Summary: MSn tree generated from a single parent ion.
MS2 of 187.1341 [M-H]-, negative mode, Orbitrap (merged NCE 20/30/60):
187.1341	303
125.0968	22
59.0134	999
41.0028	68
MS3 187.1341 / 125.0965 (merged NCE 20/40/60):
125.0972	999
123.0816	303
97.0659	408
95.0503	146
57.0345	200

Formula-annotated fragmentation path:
C10H19O3-, minus C2H6O2 gives C8H13O-
1. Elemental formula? C10H20O3
2. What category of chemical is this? Organic acids and derivatives > Hydroxy acids and derivatives
3. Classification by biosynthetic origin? Fatty acids / Fatty Acids and Conjugates / Hydroxy fatty acids
4. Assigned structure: CCCCCCCC(O)CC(=O)O
5. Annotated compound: 3-hydroxydecanoic acid
